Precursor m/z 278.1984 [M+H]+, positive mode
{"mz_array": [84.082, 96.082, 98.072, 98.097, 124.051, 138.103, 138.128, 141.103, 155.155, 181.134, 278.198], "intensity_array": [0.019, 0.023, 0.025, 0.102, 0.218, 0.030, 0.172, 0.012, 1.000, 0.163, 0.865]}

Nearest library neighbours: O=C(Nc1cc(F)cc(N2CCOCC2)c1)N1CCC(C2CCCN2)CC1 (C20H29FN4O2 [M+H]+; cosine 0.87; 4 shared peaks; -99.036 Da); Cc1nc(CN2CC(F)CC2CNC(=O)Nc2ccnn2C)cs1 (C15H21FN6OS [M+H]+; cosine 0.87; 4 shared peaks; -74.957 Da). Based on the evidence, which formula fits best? C14H23N5O. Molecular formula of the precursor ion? C14H24N5O+. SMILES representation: Cn1ccc(NC(=O)NCC2CCCCN2C2CC2)n1. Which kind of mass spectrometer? Bruker timsTOF Pro 2. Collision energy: 20 eV. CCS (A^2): 166.7.
